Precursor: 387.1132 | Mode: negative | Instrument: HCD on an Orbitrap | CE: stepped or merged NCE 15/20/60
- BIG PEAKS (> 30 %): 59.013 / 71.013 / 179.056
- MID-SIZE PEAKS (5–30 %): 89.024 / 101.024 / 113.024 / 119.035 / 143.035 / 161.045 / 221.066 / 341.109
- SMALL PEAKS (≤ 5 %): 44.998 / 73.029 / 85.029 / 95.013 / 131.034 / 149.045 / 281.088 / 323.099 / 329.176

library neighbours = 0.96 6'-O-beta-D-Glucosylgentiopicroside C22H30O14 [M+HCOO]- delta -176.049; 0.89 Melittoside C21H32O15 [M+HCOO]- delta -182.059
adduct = [M+HCOO]-
candidate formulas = C11H17F3N4O5 (-0.3 ppm), C12H22O11 (-3.5 ppm), C10H15FN10OS (+4.4 ppm), C18H19N2O3P (+4.9 ppm); 38 CHNOPSFCl formulas within 5 ppm
formula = C12H22O11
smiles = OCC1OC(OCC2OC(O)C(O)C(O)C2O)C(O)C(O)C1O
name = melibiose
